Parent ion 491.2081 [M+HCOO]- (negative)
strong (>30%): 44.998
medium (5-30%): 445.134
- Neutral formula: C21H30N6O3S
- Proposed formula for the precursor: C22H31N6O5S-
- Enter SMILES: CC(C)n1cnc(S(=O)(=O)N2CCCC(C(=O)N3CCN(c4ccccn4)CC3)C2)c1
- Assigned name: 1-(1-{[1-(PROPAN-2-YL)-1H-IMIDAZOL-4-YL]SULFONYL}PIPERIDINE-3-CARBONYL)-4-(PYRIDIN-2-YL)PIPERAZINE
- Instrument: Orbitrap ID-X
- Energy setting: NCE 15%
